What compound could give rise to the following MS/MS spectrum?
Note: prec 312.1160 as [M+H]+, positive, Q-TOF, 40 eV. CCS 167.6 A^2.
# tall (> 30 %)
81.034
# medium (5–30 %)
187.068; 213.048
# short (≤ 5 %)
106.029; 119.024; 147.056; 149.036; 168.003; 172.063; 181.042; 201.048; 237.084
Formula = C14H15F2N3O3
Smiles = C(F)(F)COc1cccc(NC(=O)N(C)Cc2ccco2)n1
